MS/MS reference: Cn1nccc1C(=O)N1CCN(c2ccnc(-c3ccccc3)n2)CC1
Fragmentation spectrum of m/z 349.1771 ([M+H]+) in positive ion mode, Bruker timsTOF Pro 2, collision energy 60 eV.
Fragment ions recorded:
95.061 (3, C5H7N2+), 104.051 (5), 109.041 (100, C5H5N2O+), 155.061 (7, C10H7N2+), 156.069 (5, C10H8N2+), 170.084 (3), 171.092 (2), 178.099 (10, C9H12N3O+), 184.088 (3, C11H10N3+), 198.104 (5, C12H12N3+)
